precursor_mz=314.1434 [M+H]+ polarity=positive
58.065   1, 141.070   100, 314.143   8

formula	C16H19N5S
precursor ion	C16H20N5S+
groups	secondary amine; thioether; benzene ring
smiles	Cn1nnnc1SCCCNCc1cccc2ccccc12
name	3-[(1-methyl-1H-tetrazol-5-yl)sulfanyl]-N-(naphthalen-1-ylmethyl)propan-1-amine
instrument	Orbitrap ID-X
collision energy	NCE 20
